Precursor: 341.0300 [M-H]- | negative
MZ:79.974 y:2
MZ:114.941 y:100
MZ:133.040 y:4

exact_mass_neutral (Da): 342.0360
Formula: C15H16Cl2N2OS
Write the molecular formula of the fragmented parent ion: C15H15Cl2N2OS-
Write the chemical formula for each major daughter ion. 133.040 C7H5N2O-; 114.941 C4ClS-
What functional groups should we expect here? amide; aniline nitrogen; benzene ring; thiophene; aryl chloride
Give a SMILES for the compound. CC(C)(C)Nc1ccccc1NC(=O)c1cc(Cl)sc1Cl
MS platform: Bruker timsTOF Pro 2
Energy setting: 60 eV
CCS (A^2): 175.9
